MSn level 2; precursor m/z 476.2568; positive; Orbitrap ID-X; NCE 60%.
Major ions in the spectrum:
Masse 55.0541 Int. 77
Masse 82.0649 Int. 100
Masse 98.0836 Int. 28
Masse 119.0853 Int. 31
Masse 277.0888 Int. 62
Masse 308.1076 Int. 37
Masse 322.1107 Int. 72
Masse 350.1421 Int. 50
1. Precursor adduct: [M+H]+
2. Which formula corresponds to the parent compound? C26H30FN7O
3. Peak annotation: 350.1421 C19H17FN5O+, 322.1107 C17H13FN5O+, 277.0888 C16H10FN4+, 119.0853 C9H11+, 98.0836 C5H10N2+, 82.0649 C5H8N+, 55.0541 C4H7+
4. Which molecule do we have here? ALK2-IN-4
5. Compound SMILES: COc1cc2c(-c3cnn4cc(N5CCC(N6CCN(C)CC6)CC5)cnc34)ccnc2cc1F
